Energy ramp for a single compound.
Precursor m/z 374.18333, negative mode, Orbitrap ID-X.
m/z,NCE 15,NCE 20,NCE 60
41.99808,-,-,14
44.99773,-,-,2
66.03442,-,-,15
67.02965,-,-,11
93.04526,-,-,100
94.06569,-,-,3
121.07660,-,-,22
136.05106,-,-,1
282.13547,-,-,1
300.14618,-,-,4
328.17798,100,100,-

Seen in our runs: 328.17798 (C17H22N5O2-) tops the low-energy scan, 93.04526 (C5H5N2-) tops the high-energy scan.
ADDUCT	[M+HCOO]-
FRAGMENTS	328.17798 C17H22N5O2-, 121.07660 C7H9N2-, 93.04526 C5H5N2-, 67.02965 C3H3N2-, 66.03442 C4H4N-, 41.99808 CNO-
FORMULA	C17H23N5O2
SMILES	O=C(NC1CC(Cn2cccn2)CC1O)c1[nH]ncc1C1CCC1
